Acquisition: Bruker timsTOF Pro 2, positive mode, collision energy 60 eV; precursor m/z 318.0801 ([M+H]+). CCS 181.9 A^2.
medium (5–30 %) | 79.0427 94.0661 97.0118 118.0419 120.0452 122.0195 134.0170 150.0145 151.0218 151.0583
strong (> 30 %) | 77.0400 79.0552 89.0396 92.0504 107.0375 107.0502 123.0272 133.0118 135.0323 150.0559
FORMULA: C16H15NO4S
GROUPS: carboxylic acid, amide, methoxy, benzene ring, thiophene
SMILES: COc1cc(NC(=O)C2CC2c2ccsc2)ccc1C(=O)O
